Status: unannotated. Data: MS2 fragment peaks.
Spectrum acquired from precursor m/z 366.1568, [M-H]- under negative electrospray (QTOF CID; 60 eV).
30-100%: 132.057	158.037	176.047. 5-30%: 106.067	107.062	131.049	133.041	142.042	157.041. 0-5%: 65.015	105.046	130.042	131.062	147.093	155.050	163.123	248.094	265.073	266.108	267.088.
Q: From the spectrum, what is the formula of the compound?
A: C19H21N5O3
Q: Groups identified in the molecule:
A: amide; benzene ring; pyrazole
Q: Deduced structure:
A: CC(C)(C)n1nc(C(=O)Nc2ccc(-c3noc(=O)[nH]3)cc2)cc1C1CC1
